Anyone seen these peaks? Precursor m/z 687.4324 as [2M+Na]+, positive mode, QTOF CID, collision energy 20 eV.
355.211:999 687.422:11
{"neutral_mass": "332.2212", "formula": "C18H28N4O2", "fragments": "355.211 C18H28N4NaO2+"}
